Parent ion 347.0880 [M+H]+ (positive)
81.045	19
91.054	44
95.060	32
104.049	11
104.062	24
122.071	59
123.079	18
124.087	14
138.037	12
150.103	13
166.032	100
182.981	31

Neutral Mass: 346.0810
Formula: C17H18N2O2S2
Fragments: 182.981 C7H5NOS2+, 166.032 C8H8NOS+, 138.037 C7H8NS+, 104.049 C7H6N+, 91.054 C7H7+
Smiles: c1cccc(CNC(=S)Nc2sc3c(c2C(=O)OC)CCC3)c1
Instrument: Orbitrap ID-X
Collision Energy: 60% (normalized)
